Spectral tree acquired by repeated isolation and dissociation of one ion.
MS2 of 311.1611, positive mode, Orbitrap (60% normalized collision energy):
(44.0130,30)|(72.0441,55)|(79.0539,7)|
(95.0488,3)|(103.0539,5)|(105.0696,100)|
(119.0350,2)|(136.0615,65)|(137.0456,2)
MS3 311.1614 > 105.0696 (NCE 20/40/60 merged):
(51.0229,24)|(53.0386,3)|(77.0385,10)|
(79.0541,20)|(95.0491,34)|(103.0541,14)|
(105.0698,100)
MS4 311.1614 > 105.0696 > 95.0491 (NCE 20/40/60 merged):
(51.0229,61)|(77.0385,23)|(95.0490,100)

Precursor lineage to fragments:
C16H19N6O+ -(C8H10N6O)-> C8H9+
State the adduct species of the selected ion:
[M+H]+
Molecular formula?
C16H18N6O
Report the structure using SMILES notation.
CC(NC(=O)CCn1cnc2c(N)ncnc21)c1ccccc1
